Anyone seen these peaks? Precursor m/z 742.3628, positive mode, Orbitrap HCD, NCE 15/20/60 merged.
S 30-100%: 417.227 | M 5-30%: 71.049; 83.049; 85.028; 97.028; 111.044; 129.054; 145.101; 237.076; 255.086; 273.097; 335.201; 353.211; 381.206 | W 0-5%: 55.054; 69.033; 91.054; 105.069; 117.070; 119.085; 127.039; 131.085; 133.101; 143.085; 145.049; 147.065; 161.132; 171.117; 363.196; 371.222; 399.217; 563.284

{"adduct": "[M+NH4]+", "neutral_mass": "724.3306", "precursor_ion": "C36H56NO15+", "fragments": "417.227 C24H33O6+, 273.097 C12H17O7+, 111.044 C6H7O2+, 85.028 C4H5O2+, 83.049 C5H7O+", "formula": "C36H52O15", "rdbe": "11", "class": "Steroid lactones", "np_class": "Terpenoids > Steroids > Bufadienolides", "groups": "aldehyde, alcohol, glycoside, steroid-type tetracycle", "smiles": "CC1OC(OC2CCC3(C=O)C4CCC5(C)C(c6ccc(=O)oc6)CCC5(O)C4CCC3(O)C2)C(O)C(O)C1OC1OC(CO)C(O)C(O)C1O", "name": "Hellebrin", "reported_from": "Helleborus purpurascens, Helleborus odorus, Helleborus viridis, among others"}
